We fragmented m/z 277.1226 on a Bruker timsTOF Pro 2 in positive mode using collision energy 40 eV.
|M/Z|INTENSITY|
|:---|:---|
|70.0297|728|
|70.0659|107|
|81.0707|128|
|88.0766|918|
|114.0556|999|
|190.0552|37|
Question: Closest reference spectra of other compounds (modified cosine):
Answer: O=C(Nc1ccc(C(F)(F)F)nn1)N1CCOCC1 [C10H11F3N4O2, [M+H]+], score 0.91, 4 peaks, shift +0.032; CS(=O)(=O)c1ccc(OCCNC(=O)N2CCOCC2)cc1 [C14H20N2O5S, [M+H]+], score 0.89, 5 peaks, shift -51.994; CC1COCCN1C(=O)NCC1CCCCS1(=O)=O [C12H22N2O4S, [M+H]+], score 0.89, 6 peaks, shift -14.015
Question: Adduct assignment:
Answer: [M+H]+
Question: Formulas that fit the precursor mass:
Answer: C11H17F5O2 (+1.6 ppm), C11H20N2O4S (+3.4 ppm), C14H16F4O (+5.8 ppm), C11H20F4OS (-6.4 ppm), C12H21O5P (+9.6 ppm); 26 CHNOPSFCl formulas within 10 ppm
Question: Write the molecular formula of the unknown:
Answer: C11H20N2O4S
Question: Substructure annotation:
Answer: sulfone; urea; morpholine
Question: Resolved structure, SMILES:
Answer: O=C(NCC1CCCCS1(=O)=O)N1CCOCC1
